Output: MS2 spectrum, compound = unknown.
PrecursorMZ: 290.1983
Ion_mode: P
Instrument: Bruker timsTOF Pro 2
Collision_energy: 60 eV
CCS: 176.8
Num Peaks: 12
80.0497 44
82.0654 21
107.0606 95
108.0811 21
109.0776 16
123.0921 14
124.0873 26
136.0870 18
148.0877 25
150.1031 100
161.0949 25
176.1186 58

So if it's [M+H]+, the molecule itself is 290.1983 - 1.0073 = 289.1910 Da.
8 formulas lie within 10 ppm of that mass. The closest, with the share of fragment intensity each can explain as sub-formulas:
C12H24FN5O2 -1.3 ppm, 31%
C15H23N5O +2.6 ppm, 97%
C13H28N3O2P -3.1 ppm, 31%
C15H31NS2 +4.3 ppm, 5%
C12H27N5OS -9.0 ppm, 27%
Preferred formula C15H23N5O -- +2.6 ppm, RDBE 7, strongest fragment support.
Reading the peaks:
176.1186 C10H14N3+, loss of C5H10N2O
150.1031 C8H12N3+, loss of C7H12N2O
124.0873 C6H10N3+, loss of C9H14N2O
107.0606 C6H7N2+, loss of C9H17N3O
80.0497 C5H6N+, loss of C10H18N4O
Structure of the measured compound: 2-[4-(4,5-dimethylpyrimidin-2-yl)piperazin-1-yl]-N-(prop-2-en-1-yl)acetamide, C15H23N5O, C=CCNC(=O)CN1CCN(c2ncc(C)c(C)n2)CC1.
